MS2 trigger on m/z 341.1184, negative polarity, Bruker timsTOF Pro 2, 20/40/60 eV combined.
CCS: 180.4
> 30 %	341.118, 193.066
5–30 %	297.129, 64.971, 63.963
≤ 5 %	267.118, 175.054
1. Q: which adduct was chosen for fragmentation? [M-H]-
2. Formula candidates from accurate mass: C10H21Cl2FN8 (+1.9 ppm), C15H22N2O5S (+2.1 ppm), C10H23ClN6O3S (+4.6 ppm), C13H25ClFN2O3P (-5.4 ppm); 75 CHNOPSFCl formulas within 10 ppm
3. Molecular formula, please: C15H22N2O5S
4. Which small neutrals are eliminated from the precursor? CO2 (carbon dioxide) to 297.129
5. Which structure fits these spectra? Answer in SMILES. O=C(O)c1cc(C)c(C)c(S(=O)(=O)NCCN2CCOCC2)c1
